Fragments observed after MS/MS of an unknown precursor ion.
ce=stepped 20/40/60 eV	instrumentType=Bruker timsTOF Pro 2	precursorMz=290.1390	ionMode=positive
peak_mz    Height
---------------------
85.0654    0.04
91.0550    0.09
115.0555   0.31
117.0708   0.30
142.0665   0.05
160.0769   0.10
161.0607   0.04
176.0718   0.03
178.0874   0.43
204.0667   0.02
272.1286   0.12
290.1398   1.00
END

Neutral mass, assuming [M+H]+: 290.1390 - 1.0073 = 289.1317 Da.
Accurate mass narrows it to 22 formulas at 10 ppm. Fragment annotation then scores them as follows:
C7H21FN5O4P +0.7 ppm, 94%
C16H19NO4 +1.1 ppm, 100%
C10H20N5O3P +4.7 ppm, 66%
C9H16FN7O3 +6.4 ppm, 80%
C14H18F3NO2 +9.5 ppm, 65%
Preferred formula C16H19NO4 -- +1.1 ppm, RDBE 8, strongest fragment support.
What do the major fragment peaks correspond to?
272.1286 C16H18NO3+, loss of water (H2O)
178.0874 C10H12NO2+, loss of C6H8O2
160.0769 C10H10NO+, loss of C6H10O3
142.0665 C10H8N+, loss of C6H12O4
117.0708 C9H9+, loss of C7H11NO4
115.0555 C9H7+, loss of C7H13NO4
91.0550 C7H7+, loss of C9H13NO4; benzyl/tropylium
The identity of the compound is C(=O)(C1CCOCC1)N1CCc2c(cccc2C(=O)O)C1, formula C16H19NO4.
